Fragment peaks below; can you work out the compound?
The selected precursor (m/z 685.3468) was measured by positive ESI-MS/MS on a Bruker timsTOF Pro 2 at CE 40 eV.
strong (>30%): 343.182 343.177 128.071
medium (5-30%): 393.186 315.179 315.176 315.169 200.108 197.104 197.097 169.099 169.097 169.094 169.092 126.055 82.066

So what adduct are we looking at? [2M+H]+. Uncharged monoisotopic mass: 342.1692. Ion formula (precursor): C36H45N8O6+. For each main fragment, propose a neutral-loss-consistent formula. 343.177 C18H23N4O3+, 200.108 C13H14NO+, 197.104 C8H13N4O2+, 197.097 C14H13O+, 128.071 C6H10NO2+, 126.055 C6H8NO2+, 82.066 C5H8N+. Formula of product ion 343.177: C18H23N4O3+. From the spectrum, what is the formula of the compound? C18H22N4O3. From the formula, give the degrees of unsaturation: 10. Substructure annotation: carboxylic acid; amide; benzene ring. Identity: (3R,4S)-3-[2-(3-ethylphenyl)acetamido]-4-(1H-1,2,3-triazol-1-yl)cyclopentane-1-carboxylic acid. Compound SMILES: C(=O)(Cc1cccc(CC)c1)NC1CC(C(=O)O)CC1n1ccnn1.
